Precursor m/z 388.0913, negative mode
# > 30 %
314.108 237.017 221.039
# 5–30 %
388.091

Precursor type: [M-H]-
So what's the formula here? C17H19N5O2S2
Assign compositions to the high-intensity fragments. 237.017 C10H9N2OS2-
Groups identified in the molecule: amide; thioether; thiophene; pyrazole; pyrimidine
Predicted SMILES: Cc1cc(NC(=O)CSc2nc3sc4c(c3c(=O)n2C)CCC4)n(C)n1
Instrument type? Bruker timsTOF Pro 2
CE: 20 eV
CCS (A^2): 213.8
